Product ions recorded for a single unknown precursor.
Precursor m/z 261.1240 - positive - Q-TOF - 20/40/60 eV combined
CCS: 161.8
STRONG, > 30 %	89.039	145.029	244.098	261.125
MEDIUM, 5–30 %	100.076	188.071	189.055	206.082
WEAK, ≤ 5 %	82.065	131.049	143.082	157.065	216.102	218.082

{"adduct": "[M+H]+", "formula": "C14H16N2O3", "groups": "amide, primary amine, benzene ring, morpholine, furan", "smiles": "c1ccc2cc(C(=O)N3CCOC(CN)C3)oc2c1"}
